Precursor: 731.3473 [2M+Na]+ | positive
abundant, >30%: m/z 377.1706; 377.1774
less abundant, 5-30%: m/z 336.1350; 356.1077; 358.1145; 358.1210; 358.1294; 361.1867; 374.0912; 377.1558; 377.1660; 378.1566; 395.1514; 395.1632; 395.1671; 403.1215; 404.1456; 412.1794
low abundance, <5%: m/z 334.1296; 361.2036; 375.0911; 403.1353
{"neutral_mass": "354.1804", "formula": "C18H22N6O2", "fragments": "377.1706 C18H22N6NaO2+", "smiles": "CCCc1nc(-c2noc(C3CCc4nnn(C5CCC5)c4C3)n2)co1", "name": "1-cyclobutyl-6-[3-(2-propyl-1,3-oxazol-4-yl)-1,2,4-oxadiazol-5-yl]-4,5,6,7-tetrahydro-1H-1,2,3-benzotriazole", "instrument": "Bruker timsTOF Pro 2", "collision_energy": "20 eV", "ccs": "253.4"}
